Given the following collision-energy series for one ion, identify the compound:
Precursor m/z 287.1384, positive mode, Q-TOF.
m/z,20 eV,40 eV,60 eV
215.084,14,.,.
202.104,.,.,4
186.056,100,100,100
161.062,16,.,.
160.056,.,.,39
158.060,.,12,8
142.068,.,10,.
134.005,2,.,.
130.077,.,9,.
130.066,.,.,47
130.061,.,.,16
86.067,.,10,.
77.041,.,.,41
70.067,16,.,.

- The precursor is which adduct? [M+H]+
- For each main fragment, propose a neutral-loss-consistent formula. 215.084 C12H11N2O2+, 186.056 C11H8NO2+, 158.060 C10H8NO+, 130.066 C9H8N+, 70.067 C4H8N+
- Proposed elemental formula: C16H18N2O3
- Structure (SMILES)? COCC1CCN1C(=O)c1cnc2cc(C)ccc2c1O
